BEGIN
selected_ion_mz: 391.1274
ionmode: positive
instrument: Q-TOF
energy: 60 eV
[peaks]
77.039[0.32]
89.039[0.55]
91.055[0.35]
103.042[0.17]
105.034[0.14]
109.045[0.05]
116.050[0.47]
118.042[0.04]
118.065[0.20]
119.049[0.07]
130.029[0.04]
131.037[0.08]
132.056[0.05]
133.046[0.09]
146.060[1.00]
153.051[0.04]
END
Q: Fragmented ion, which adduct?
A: [M+H]+
Q: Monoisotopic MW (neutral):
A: 390.1191
Q: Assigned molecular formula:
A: C20H17F3N2O3
Q: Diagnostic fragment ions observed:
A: 91.055 = benzyl/tropylium, 77.039 = phenyl
Q: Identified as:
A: rac-(2R,3R)-N-[(4-cyano-3-methoxyphenyl)methyl]-2-(trifluoromethyl)-3,4-dihydro-2H-1-benzopyran-3-carboxamide
Q: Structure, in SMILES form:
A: COc1cc(CNC(=O)C2Cc3ccccc3OC2C(F)(F)F)ccc1C#N
